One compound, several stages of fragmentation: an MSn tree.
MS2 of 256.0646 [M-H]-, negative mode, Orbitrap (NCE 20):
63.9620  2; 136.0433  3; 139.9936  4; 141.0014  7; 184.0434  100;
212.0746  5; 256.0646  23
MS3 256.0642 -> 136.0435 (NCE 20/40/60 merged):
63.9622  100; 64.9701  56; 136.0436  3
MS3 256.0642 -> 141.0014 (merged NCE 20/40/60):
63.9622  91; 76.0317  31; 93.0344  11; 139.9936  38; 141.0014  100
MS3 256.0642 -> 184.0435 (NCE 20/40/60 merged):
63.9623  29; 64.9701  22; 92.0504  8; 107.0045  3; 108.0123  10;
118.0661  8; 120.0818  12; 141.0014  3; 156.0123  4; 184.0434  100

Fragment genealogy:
C11H14NO4S- -(C7H4O2)-> C4H10NO2S-
C11H14NO4S- -(C5H9NO2)-> C6H5O2S-
C11H14NO4S- -(C3H4O2)-> C8H10NO2S-
Formula	C11H15NO4S
Smiles	CCN(CC)S(=O)(=O)c1ccc(C(=O)O)cc1
Name	Etebenecid
